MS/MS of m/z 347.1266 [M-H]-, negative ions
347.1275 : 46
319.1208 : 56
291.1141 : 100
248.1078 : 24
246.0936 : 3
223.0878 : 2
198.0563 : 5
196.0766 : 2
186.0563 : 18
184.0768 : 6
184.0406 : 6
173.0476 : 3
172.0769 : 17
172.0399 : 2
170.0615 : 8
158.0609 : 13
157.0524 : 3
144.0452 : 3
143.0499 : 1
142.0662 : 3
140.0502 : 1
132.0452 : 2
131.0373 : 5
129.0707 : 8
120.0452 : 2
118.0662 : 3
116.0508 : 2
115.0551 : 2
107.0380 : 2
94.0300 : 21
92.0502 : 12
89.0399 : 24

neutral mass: 348.1335
formula: C18H16N6O2
precursor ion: C18H15N6O2-
groups: amide, lactam, benzene ring
smiles: O=C(NC1CCN(c2ccccc2)C1=O)c1ccc(-c2nnn[nH]2)cc1
instrument: Bruker timsTOF Pro 2
collision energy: stepped 20/40/60 eV
ccs: 198.1
